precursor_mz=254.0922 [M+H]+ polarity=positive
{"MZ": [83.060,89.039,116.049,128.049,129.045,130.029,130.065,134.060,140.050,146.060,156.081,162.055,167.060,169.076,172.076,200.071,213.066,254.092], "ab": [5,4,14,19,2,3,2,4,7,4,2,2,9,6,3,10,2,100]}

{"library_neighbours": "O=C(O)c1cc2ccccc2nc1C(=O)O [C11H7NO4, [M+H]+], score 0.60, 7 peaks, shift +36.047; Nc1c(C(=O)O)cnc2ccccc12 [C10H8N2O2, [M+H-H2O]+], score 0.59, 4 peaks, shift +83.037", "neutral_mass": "253.0851", "formula": "C14H11N3O2", "precursor_ion": "C14H12N3O2+", "fragments": "140.050 C10H6N+; 128.049 C9H6N+; 83.060 C4H7N2+", "groups": "carboxylic acid; benzene ring; pyridine; imidazole", "name": "2-(2-methyl-1H-imidazol-1-yl)quinoline-4-carboxylic acid", "smiles": "Cc1nccn1-c1cc(C(=O)O)c2ccccc2n1", "instrument": "Orbitrap ID-X", "collision_energy": "stepped or merged NCE 20/45/60"}
